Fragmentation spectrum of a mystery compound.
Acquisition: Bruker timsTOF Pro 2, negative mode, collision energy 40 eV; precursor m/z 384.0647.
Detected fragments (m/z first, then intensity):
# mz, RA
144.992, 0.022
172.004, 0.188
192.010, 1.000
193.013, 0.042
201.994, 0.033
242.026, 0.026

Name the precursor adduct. [M-H]-
Composition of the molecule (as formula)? C16H14F3N3O3S
In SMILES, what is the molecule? Cc1cc(CNC(=O)CC2Sc3ccc(C(F)(F)F)cc3NC2=O)on1
